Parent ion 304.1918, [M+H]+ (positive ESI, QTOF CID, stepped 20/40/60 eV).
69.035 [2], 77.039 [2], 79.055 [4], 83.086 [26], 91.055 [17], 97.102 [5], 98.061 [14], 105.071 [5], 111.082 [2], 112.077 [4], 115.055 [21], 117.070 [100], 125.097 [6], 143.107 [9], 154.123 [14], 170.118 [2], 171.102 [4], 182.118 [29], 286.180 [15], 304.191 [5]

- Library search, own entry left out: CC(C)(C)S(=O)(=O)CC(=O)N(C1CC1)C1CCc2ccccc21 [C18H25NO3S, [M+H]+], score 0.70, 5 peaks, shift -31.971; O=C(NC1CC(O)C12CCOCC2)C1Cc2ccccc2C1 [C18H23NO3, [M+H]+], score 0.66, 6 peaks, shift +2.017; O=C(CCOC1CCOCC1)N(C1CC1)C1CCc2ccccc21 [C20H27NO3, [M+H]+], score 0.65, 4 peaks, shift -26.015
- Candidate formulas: C18H25NO3 (+3.6 ppm), C16H22FN5 (-4.6 ppm), C12H26N5O2P (+7.0 ppm), C13H25F4NO2 (+7.9 ppm), C13H23F2N5O (-8.4 ppm); 12 CHNOPSFCl formulas within 10 ppm
- Formula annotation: C18H25NO3
- Fragment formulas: 182.118 C10H16NO2+, 117.070 C9H9+, 115.055 C9H7+, 91.055 C7H7+, 83.086 C6H11+
- Substructures: carboxylic acid; amide; benzene ring
- Identify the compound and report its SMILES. CC(C)CC(C)(CC(=O)O)C(=O)N1CCC1c1ccccc1
- Proposed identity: 3,5-dimethyl-3-(2-phenylazetidine-1-carbonyl)hexanoic acid
